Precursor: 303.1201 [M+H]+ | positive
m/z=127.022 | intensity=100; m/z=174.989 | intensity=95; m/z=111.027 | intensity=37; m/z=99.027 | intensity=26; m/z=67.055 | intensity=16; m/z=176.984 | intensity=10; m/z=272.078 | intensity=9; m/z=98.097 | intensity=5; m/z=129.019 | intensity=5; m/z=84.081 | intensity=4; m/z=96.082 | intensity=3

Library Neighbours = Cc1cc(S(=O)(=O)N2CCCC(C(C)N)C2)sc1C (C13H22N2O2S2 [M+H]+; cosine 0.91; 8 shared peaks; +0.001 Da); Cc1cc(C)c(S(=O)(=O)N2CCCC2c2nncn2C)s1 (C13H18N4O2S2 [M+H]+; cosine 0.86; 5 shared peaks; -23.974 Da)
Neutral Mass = 302.1123
Formula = C13H22N2O2S2
Precursor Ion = C13H23N2O2S2+
Fragments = 174.989 C6H7O2S2+; 111.027 C6H7S+; 99.027 C5H7S+
Diagnostic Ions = 84.081 = tetrahydropyridinium (piperidine type)
Name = ({1-[(4,5-dimethylthiophen-2-yl)sulfonyl]piperidin-4-yl}methyl)(methyl)amine
Smiles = CNCC1CCN(S(=O)(=O)c2cc(C)c(C)s2)CC1
Instrument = Bruker timsTOF Pro 2
Collision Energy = 40 eV
Ccs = 169.5
